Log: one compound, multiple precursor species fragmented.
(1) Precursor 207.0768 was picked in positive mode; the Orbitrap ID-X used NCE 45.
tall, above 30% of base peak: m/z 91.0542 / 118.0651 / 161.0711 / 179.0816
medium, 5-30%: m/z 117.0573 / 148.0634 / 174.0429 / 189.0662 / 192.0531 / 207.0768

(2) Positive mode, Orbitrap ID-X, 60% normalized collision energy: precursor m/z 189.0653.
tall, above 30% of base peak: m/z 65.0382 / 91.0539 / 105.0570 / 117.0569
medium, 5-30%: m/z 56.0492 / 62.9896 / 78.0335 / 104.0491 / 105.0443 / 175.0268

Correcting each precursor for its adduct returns 206.0695 from 207.0768 as [M+H]+, 206.0686 from 189.0653 as [M+H-H2O]+.
{"formula": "C10H10N2O3", "fragments": "from the [M+H]+ precursor, 192.0531 C9H8N2O3+; 189.0662 C10H9N2O2+; 179.0816 C9H11N2O2+; 161.0711 C9H9N2O+; 118.0651 C8H8N+", "smiles": "O=C(O)c1cccc(N2CCNC2=O)c1"}
